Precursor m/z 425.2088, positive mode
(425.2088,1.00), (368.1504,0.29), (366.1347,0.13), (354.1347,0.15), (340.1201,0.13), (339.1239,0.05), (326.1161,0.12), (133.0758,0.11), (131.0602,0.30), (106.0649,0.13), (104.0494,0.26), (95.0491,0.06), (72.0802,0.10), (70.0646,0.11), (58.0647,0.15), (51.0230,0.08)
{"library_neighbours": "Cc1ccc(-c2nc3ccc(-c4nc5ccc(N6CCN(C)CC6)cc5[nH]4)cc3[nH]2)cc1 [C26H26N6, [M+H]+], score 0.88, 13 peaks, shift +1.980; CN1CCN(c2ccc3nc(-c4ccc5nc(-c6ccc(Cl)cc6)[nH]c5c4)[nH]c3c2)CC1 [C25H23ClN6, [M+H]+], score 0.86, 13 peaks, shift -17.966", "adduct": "[M+H]+", "formula": "C25H24N6O", "fragments": "368.1504 C22H18N5O+; 366.1347 C22H16N5O+; 354.1347 C21H16N5O+; 340.1201 C20H14N5O+; 326.1161 C20H14N4O+; 72.0802 C4H10N+; 70.0646 C4H8N+; 58.0647 C3H8N+", "smiles": "N1(c2ccc3nc(-c4ccc5nc(-c6cccc(O)c6)[nH]c5c4)[nH]c3c2)CCN(C)CC1", "name": "meta-Hoechst", "instrument": "Orbitrap ID-X, MSn scans merged into one pseudo-MS2", "collision_energy": "merged NCE 20/40/60"}
